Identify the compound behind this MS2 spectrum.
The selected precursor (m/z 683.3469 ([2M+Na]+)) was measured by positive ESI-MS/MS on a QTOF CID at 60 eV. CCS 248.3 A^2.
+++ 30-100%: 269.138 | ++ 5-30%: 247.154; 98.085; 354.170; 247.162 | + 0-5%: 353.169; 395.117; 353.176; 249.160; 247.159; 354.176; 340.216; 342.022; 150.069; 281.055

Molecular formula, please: C16H22N6O2. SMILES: Cc1noc(C2CN(C(=O)c3nc(C)c(C)nc3C)CCN2C)n1.
